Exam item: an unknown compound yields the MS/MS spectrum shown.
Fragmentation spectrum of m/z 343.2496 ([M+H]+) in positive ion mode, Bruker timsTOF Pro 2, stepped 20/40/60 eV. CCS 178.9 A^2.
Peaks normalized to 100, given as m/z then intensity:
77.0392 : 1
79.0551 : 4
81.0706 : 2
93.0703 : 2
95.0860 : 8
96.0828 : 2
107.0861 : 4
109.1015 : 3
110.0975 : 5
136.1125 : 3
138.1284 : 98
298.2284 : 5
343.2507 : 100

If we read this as [M+H]+, the neutral should be 343.2496 - 1.0073 = 342.2423 Da.
15 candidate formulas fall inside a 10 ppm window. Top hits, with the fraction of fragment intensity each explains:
C20H30N4O +1.1 ppm, 91%
C18H35N2O2P -3.8 ppm, 91%
C13H27FN10 +5.6 ppm, 88%
Tied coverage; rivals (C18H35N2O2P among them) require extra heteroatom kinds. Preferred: C20H30N4O, +1.1 ppm, RDBE 8.
Going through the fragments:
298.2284 C19H28N3+, loss of formamide (or NH3 + CO) (CH3NO)
138.1284 C9H16N+, loss of C11H15N3O
110.0975 C7H12N+, loss of C13H19N3O
109.1015 C8H13+, loss of C12H18N4O
107.0861 C8H11+, loss of C12H20N4O
95.0860 C7H11+, loss of C13H20N4O
79.0551 C6H7+, loss of C14H24N4O
Annotation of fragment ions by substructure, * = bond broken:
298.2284 *CN1CCc2ccc(NC3CCN(C)C4CCCC34)cc2C1
138.1284 *C1CCN(C)C2CCCC12
110.0975 *CN(C)C1CCCC1*
The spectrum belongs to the C20H30N4O compound CN1CCC(Nc2ccc3c(c2)CN(CC(N)=O)CC3)C2CCCC21.
